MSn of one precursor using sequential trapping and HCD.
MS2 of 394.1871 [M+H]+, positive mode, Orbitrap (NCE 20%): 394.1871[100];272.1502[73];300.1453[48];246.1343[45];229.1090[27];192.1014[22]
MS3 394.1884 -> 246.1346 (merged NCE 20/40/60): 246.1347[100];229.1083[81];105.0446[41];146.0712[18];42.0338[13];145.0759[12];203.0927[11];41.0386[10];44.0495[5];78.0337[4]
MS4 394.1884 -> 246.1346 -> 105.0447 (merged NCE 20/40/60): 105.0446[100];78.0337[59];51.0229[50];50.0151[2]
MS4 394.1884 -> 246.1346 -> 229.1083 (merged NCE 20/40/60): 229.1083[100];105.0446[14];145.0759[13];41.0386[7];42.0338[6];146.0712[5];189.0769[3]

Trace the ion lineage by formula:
C21H24N5O3+ -(C9H8O2)-> C12H16N5O+ -(H3N)-> C12H13N4O+
{"formula": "C21H23N5O3", "smiles": "CC(Oc1ccccc1)C(=O)NCCn1nc(-c2cccnc2)n(C2CC2)c1=O"}
